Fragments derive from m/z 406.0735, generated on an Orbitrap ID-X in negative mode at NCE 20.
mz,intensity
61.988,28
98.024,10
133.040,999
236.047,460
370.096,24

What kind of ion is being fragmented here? [M+Cl]-. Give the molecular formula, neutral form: C19H18ClN3O3. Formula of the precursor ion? C19H18Cl2N3O3-. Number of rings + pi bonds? 12. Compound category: Organoheterocyclic compounds > Benzisoxazoles. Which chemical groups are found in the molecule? amide, benzene ring, aryl chloride. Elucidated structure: O=C(CCC(=O)Nc1noc2ccccc12)NCCc1ccc(Cl)cc1. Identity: N-(1,2-BENZOXAZOL-3-YL)-N'-[2-(4-CHLOROPHENYL)ETHYL]BUTANEDIAMIDE.
